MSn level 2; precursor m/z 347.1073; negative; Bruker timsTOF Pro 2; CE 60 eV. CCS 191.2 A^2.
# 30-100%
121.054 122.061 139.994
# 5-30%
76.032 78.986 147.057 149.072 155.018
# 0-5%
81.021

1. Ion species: [M-H]-
2. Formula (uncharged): C17H20N2O4S
3. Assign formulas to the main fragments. 139.994 C6H4O2S-, 122.061 C7H8NO-, 121.054 C7H7NO-
4. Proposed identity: 4-methanesulfonyl-N-[(4-methoxy-3,5-dimethylpyridin-2-yl)methyl]benzamide
5. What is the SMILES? Cc1cnc(CNC(=O)c2ccc(S(C)(=O)=O)cc2)c(C)c1OC
